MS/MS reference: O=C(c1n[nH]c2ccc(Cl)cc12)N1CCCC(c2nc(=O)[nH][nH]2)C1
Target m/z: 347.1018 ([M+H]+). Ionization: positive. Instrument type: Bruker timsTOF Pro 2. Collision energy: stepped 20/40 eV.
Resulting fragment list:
        mz         RA
  112.0508       0.06
  122.9993       0.06
  123.9962       0.12
  140.0815       0.06
  151.0080       0.04
  168.1223       0.05
  169.1081       0.59
  179.0010       1.00
  195.0821       0.02
  195.0864       0.06
  198.0344       0.06
  347.1019       0.56
